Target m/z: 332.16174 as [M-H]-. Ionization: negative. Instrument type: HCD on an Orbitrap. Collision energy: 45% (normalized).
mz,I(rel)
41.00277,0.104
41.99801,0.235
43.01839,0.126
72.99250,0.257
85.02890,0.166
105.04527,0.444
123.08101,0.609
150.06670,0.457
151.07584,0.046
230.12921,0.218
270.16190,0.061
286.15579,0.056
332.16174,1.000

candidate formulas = C17H23N3O4 (+0.5 ppm), C14H27ClF3NO2 (+2.3 ppm), C18H24FN3S (+4.6 ppm); 17 CHNOPSFCl formulas within 5 ppm
formula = C17H23N3O4
fragments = 150.06670 C7H8N3O-; 123.08101 C8H11O-; 105.04527 C6H5N2-
smiles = n1cc(C(=O)N2CCC(C3CCC(C(=O)O)O3)CC2)n2c1CCC2
